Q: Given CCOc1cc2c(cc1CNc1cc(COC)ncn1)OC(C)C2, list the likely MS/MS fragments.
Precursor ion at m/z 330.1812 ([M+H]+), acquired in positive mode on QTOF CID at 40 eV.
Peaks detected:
91.055 | 29 [C7H7+] / 105.070 | 7 [C8H9+]
107.086 | 8 [C8H11+] / 117.070 | 7 [C9H9+]
119.050 | 20 [C8H7O+] / 119.086 | 16 [C9H11+]
121.065 | 20 [C8H9O+] / 135.081 | 14 [C9H11O+]
140.082 | 20 [C6H10N3O+] / 145.101 | 10 [C11H13+]
147.081 | 100 [C10H11O+] / 149.060 | 14 [C9H9O2+]
149.095 | 8 [C10H13O+] / 163.076 | 44 [C10H11O2+]
163.112 | 23 [C11H15O+] / 191.107 | 44 [C12H15O2+]
